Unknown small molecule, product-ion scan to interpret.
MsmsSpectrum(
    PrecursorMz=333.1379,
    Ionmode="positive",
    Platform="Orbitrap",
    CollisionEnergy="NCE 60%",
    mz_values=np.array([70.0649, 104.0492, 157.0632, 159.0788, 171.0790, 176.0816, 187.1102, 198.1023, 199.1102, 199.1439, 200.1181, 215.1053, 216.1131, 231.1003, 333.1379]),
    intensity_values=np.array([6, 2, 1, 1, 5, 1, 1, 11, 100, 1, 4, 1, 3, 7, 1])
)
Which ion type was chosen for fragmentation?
[M+H]+
MolecularFormula:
C16H20N4O2S
Best-matching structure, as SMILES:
O=S(=O)(c1cccc(-c2nnc3n2CCCC3)c1)N1CCCC1
